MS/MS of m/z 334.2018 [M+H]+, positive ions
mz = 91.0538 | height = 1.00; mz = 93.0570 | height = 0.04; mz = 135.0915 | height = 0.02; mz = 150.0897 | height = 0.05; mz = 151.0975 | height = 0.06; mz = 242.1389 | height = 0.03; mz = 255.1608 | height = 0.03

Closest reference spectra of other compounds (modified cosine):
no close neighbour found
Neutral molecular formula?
C20H23N5
Precursor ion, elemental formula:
C20H24N5+
Assign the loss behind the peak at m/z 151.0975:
C13H13N
Which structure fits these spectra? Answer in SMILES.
c1ccc(Cn2cnnc2C2CCCN(Cc3ccccn3)C2)cc1
Which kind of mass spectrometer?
Orbitrap ID-X
Energy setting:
NCE 60
